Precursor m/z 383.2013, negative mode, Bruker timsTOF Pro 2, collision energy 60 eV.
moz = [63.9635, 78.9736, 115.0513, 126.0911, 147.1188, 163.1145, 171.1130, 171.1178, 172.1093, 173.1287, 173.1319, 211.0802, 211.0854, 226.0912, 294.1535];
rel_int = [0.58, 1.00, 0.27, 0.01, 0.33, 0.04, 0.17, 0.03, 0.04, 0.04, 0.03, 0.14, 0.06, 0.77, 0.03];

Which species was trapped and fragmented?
[M-H]-
Which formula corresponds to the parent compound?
C19H32N2O4S
Assigned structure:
C(C)(C)CC(NS(=O)(=O)c1c(C)c(C)c(C)c(C)c1C)C(=O)NCCO
